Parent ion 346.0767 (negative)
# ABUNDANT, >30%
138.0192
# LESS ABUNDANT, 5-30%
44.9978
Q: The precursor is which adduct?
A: [M+HCOO]-
Q: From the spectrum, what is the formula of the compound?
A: C12H15NO8
Q: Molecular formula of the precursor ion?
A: C13H16NO10-
Q: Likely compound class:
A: Carbohydrates and carbohydrate conjugates
Q: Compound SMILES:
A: c1cc(OC2OC(CO)C(O)C(O)C2O)ccc1[N+](=O)[O-]
Q: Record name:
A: p-Nitrophenyl-alpha-galactopyranoside
Q: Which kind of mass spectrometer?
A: Orbitrap ID-X
Q: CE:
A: NCE 20
